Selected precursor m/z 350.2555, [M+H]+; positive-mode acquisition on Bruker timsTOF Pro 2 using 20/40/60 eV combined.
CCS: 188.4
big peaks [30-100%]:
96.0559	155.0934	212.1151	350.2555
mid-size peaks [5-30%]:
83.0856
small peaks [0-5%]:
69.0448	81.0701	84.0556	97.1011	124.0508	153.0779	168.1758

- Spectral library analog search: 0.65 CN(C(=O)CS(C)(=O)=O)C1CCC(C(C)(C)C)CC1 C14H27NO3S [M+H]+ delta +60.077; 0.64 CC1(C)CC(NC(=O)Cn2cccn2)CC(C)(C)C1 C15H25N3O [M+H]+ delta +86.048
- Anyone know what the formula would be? C18H31N5O2
- Assign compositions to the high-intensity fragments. 212.1151 C8H14N5O2+; 155.0934 C6H11N4O+; 96.0559 C4H6N3+; 83.0856 C6H11+
- What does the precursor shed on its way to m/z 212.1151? C10H18
- Can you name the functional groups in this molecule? amide; secondary amine; pyrazole
- Please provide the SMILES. CNC(=O)Cn1cc(NC(=O)CNC2CCCCC2C(C)(C)C)cn1
